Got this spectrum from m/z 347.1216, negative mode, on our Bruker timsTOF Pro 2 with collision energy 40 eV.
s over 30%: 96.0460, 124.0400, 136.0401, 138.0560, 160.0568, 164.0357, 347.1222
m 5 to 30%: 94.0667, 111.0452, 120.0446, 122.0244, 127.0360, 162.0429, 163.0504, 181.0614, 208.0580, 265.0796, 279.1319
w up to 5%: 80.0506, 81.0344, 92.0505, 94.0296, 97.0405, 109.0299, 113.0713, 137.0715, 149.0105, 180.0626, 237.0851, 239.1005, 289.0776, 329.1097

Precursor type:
[M-H]-
MolecularFormula:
C18H18F2N2O3
Annotate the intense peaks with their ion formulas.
279.1319 C15H17F2N2O-; 164.0357 C8H6NO3-; 160.0568 C10H7FN-; 138.0560 C7H8NO2-; 136.0401 C7H6NO2-; 124.0400 C6H6NO2-; 96.0460 C5H6NO-; 94.0667 C6H8N-
Count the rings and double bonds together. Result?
10
Functional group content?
amide, benzene ring, pyridine, aryl fluoride
Structure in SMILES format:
Cc1cc(O)cc(=O)n1CC(=O)NC1CCCc2c(F)cc(F)cc21
